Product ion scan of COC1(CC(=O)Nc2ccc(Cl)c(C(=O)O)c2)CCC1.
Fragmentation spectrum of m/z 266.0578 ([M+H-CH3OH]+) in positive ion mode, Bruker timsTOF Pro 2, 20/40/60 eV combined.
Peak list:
strong (>30%): 99.0001 134.0239 170.0007 197.9954 266.0583
medium (5-30%): 69.0704 72.9844 78.0343 80.0138 106.0291 114.0110 123.9951 154.0060 196.0165 224.0480 248.0468
